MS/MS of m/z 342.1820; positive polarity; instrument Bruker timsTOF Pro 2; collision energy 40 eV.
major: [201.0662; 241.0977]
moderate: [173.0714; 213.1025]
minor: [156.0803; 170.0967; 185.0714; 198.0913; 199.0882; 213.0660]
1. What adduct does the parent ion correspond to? [M+H]+
2. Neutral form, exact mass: 341.1739
3. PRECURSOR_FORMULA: C19H24N3O3+
4. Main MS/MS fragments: 241.0977 C14H13N2O2+, 213.1025 C13H13N2O+, 201.0662 C11H9N2O2+, 173.0714 C10H9N2O+
5. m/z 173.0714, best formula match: C10H9N2O+
6. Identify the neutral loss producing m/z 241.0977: C5H11NO
7. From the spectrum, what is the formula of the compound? C19H23N3O3
8. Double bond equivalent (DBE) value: 10
9. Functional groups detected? amide; benzene ring; pyrimidine
10. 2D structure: O=C(CCc1nc2ccccc2c(=O)n1C1CC1)NCC1CCCO1
11. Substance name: 3-(3-cyclopropyl-4-oxo-3,4-dihydroquinazolin-2-yl)-N-[(oxolan-2-yl)methyl]propanamide
